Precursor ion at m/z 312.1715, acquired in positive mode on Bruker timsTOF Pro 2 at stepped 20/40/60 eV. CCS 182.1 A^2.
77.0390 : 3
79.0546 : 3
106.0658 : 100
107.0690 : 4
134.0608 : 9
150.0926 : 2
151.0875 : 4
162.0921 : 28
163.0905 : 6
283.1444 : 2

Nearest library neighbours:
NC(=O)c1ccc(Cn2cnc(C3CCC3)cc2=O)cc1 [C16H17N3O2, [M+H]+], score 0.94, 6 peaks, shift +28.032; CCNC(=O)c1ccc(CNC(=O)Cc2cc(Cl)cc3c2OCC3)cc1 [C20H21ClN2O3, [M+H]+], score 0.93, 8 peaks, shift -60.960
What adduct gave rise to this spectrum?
[M+H]+
State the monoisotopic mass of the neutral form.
311.1634
Which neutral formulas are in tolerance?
C9H23FN7O2P (+2.4 ppm), C18H21N3O2 (+2.7 ppm), C12H26ClN3O4 (+9.8 ppm); 25 CHNOPSFCl formulas within 10 ppm
Determine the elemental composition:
C18H21N3O2
Proposed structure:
CCNC(=O)c1ccc(CNC(=O)c2[nH]ccc2C2CC2)cc1
